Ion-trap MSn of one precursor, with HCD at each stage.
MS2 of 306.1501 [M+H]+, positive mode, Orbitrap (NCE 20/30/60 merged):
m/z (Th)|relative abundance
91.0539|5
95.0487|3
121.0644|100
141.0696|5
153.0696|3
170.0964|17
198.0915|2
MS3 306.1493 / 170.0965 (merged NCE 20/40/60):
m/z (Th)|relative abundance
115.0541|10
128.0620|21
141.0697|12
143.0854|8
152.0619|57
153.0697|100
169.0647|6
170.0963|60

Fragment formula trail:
C20H20NO2+, minus C8H8O2 gives C12H12N+
1. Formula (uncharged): C20H19NO2
2. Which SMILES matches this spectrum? COc1ccc(CNC(=O)Cc2cccc3ccccc23)cc1
